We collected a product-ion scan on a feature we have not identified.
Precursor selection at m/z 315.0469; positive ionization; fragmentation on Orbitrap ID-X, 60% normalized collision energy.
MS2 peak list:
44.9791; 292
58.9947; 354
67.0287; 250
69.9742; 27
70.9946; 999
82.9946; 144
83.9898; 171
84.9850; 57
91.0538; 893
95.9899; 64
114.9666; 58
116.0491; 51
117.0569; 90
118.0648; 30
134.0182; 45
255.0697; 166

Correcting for [M+H]+, the parent compound comes out at 315.0469 - 1.0073 = 314.0396 Da.
Mass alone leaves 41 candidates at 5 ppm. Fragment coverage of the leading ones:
C15H11ClN4S +1.0 ppm, 98%
C13H10N6S2 -3.9 ppm, 100%
C7H9F3N6O3S -4.0 ppm, 98%
C14H16Cl2N2S -4.8 ppm, 98%
Parsimony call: C13H10N6S2 (-3.9 ppm, RDBE 12) beats C15H11ClN4S, which covers the fragments equally but needs more heteroatom kinds.
My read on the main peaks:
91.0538 C7H7+, loss of C6H4N6S2; benzyl/tropylium
84.9850 C2HN2S+, loss of C11H10N4S
83.9898 C3H2NS+, loss of C10H9N5S
Candidate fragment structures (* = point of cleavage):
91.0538 *Cc1ccccc1
84.9850 *c1nnsc1*
Identified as 3-benzyl-6-(4-methyl-1,2,3-thiadiazol-5-yl)[1,2,4]triazolo[3,4-b][1,3,4]thiadiazole (C13H10N6S2); SMILES: Cc1nnsc1-c1nn2c(Cc3ccccc3)nnc2s1
